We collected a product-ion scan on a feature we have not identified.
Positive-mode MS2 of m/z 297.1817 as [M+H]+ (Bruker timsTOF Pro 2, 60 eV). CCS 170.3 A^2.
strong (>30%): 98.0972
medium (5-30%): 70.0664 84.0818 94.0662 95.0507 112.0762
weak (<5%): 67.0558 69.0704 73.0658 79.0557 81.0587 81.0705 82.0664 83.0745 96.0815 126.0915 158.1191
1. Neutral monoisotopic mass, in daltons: 296.1736
2. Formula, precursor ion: C15H25N2O4+
3. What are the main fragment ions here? 112.0762 C6H10NO+; 98.0972 C6H12N+; 95.0507 C6H7O+; 84.0818 C5H10N+; 70.0664 C4H8N+
4. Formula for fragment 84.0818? C5H10N+
5. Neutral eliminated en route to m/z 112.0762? C9H15NO3
6. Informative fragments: 84.0818 = tetrahydropyridinium (piperidine type)
7. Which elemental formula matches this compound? C15H24N2O4
8. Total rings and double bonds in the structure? 5
9. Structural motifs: ester; amide; lactam; methoxy; piperidine
10. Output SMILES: COC(=O)C1(C)CCCN(C(=O)C2CCCCC(=O)N2)C1
11. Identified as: methyl 3-methyl-1-(7-oxoazepane-2-carbonyl)piperidine-3-carboxylate
